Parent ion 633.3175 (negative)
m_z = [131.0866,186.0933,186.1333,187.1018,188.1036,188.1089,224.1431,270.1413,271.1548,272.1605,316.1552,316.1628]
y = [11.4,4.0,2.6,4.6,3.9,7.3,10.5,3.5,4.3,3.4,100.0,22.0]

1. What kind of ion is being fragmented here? [2M-H]-
2. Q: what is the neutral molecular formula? C18H23NO4
3. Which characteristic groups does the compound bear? carboxylic acid; amide; benzene ring
4. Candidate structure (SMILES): O=C(O)CN(C(=O)c1ccc2c(c1)CCCC2)C1CCOCC1
5. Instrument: Bruker timsTOF Pro 2
6. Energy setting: 20/40/60 eV combined
7. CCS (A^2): 253.2
